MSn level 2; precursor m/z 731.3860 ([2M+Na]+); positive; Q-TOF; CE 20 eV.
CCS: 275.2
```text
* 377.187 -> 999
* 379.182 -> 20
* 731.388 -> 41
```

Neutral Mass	354.1977
Formula	C18H30N2O3S
